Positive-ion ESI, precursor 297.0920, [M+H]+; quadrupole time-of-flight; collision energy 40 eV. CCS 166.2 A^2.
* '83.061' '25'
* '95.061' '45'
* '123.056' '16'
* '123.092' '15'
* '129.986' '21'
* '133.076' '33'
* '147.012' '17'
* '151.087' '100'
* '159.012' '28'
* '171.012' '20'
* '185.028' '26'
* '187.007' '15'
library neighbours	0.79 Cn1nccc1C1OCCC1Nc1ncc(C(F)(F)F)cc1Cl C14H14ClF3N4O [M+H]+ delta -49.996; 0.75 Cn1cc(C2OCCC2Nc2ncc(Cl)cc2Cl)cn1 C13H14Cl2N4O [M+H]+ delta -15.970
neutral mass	296.0840
candidate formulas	C13H14ClFN4O (+2.4 ppm), C13H13F5O2 (+3.9 ppm), C11H10F2N6O2 (+4.7 ppm), C9H18FN4O2PS (-8.4 ppm), C10H14F2N2O6 (+9.2 ppm); 47 CHNOPSFCl formulas within 10 ppm
formula	C13H14ClFN4O
smiles	Cn1nccc1C1OCCC1Nc1ncc(Cl)cc1F
